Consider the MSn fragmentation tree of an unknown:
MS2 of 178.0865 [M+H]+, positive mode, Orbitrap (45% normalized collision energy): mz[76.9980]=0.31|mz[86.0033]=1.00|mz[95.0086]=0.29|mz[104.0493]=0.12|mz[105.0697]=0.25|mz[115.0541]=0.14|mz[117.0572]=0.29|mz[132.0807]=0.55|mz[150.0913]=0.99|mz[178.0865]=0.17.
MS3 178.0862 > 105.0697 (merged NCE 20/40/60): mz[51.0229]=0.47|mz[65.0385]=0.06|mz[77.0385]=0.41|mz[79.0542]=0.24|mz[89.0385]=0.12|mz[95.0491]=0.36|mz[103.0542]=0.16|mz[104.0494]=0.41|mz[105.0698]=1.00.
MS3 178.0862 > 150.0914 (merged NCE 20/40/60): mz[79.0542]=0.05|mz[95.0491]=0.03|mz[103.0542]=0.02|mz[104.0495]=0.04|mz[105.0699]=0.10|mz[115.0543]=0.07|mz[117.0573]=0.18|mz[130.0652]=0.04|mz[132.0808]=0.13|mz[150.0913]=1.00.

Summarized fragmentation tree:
C10H12NO2+ -(CO)-> C9H12NO+
formula	C10H11NO2
smiles	O=C(O)c1ccc2c(n1)CCCC2
